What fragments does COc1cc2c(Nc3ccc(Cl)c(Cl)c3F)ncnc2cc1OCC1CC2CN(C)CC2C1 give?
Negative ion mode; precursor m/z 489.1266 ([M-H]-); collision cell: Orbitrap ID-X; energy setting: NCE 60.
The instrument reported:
148.991 159
171.019 38 C9H3N2O2-
231.043 158
259.037 59
259.978 454
260.044 53
263.034 55
272.986 57
287.973 999
288.980 68
295.014 261
300.980 70 C14H5Cl2N3O-
301.988 727 C14H6Cl2N3O-
315.967 990 C14H4Cl2N3O2-
316.975 212 C14H5Cl2N3O2-
329.983 794 C15H6Cl2N3O2-
330.990 76 C15H7Cl2N3O2-
